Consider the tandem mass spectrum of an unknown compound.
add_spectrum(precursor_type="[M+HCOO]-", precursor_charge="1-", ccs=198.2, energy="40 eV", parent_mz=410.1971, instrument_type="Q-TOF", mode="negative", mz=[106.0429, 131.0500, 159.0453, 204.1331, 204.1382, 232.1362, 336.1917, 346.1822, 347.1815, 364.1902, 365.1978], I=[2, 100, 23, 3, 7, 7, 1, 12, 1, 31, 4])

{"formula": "C23H27NO3", "smiles": "O=C(N1CCC(CCc2ccc(O)cc2)CC1)C1(O)Cc2ccccc2C1"}
